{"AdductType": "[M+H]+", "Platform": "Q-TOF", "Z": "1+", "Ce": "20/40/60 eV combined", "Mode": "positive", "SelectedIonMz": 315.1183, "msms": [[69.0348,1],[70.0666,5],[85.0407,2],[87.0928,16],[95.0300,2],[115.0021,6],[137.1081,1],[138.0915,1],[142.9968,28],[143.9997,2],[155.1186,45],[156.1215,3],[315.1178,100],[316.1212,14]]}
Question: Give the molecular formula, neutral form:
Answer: C14H19FN2O3S
Question: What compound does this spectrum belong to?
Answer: 1-(3-aminopyrrolidin-1-yl)-3-(4-fluorobenzenesulfonyl)butan-1-one
Question: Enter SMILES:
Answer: CC(CC(=O)N1CCC(N)C1)S(=O)(=O)c1ccc(F)cc1
